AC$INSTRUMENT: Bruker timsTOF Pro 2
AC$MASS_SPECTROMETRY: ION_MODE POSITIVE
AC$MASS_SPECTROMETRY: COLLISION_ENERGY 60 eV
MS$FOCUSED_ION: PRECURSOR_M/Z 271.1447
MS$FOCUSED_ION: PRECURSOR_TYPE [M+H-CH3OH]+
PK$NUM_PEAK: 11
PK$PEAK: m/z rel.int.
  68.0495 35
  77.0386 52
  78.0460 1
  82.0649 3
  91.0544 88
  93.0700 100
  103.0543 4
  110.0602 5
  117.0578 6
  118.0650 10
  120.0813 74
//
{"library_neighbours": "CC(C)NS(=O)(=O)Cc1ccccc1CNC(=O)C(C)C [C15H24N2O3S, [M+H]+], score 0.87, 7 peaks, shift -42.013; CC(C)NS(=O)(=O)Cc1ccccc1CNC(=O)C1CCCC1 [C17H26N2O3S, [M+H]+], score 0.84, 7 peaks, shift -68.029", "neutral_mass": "302.1630", "candidate_formulas": "C17H22N2O3 (+2.0 ppm), C14H26ClF3O (+4.0 ppm), C12H22F4N2O2 (+6.3 ppm), C10H19FN8O2 (+7.1 ppm); 20 CHNOPSFCl formulas within 10 ppm", "formula": "C17H22N2O3", "fragments": "120.0813 C8H10N+; 93.0700 C7H9+; 91.0544 C7H7+", "diagnostic_ions": "91.0544 = benzyl/tropylium; 77.0386 = phenyl", "rdbe": "8", "name": "3-(3,5-dimethyl-1,2-oxazol-4-yl)-N-{[2-(methoxymethyl)phenyl]methyl}propanamide", "smiles": "COCc1ccccc1CNC(=O)CCc1c(C)noc1C"}
